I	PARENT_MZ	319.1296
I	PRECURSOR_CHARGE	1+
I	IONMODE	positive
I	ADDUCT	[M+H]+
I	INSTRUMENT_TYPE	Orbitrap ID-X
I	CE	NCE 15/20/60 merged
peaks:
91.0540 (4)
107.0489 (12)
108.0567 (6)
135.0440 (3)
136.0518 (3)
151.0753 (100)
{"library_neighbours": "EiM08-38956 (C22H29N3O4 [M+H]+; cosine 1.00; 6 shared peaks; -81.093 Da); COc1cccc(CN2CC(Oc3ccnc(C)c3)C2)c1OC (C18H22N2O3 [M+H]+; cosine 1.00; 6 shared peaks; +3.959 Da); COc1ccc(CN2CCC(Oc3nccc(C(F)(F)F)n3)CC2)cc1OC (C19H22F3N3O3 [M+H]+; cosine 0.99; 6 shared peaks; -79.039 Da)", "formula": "C16H18N2O5", "fragments": "151.0753 C9H11O2+; 108.0567 C7H8O+; 107.0489 C7H7O+", "smiles": "c1cc(OC)c(OC)cc1CNC(=O)c1cc(=O)c(OC)c[nH]1"}
